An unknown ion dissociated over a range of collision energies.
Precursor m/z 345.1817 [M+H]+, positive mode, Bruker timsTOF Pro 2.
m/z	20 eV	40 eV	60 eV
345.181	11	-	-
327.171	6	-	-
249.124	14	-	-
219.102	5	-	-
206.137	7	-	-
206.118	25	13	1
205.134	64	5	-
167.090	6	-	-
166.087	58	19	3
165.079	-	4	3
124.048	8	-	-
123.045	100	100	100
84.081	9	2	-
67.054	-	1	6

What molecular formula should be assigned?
C19H24N2O4
Proposed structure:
Cc1cc(C)c(C(=O)NCCN(C(=O)c2oc(C)cc2C)C2CC2)o1
